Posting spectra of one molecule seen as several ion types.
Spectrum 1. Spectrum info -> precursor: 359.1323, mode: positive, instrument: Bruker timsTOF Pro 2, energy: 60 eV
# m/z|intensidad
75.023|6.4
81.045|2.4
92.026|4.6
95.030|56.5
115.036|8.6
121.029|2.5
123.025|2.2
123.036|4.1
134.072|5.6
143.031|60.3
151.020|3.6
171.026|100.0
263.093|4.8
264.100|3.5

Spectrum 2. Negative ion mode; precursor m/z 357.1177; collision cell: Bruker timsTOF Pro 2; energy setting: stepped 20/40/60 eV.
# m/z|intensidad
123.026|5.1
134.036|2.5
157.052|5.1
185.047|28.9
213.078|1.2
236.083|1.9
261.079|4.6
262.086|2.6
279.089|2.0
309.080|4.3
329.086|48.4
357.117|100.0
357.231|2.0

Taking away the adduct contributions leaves 358.1250 from 359.1323 as [M+H]+; 358.1250 from 357.1177 as [M-H]-.
1. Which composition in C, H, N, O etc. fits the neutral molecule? C18H16F2N4O2
2. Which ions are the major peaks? from the [M-H]- precursor, 329.086 C16H11F2N4O2-, 309.080 C16H10FN4O2-, 185.047 C9H5N4O-, 157.052 C8H5N4-
3. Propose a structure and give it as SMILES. O=C(Nc1ccc2nnc(C3CCC3)n2c1)c1cccc(OC(F)F)c1
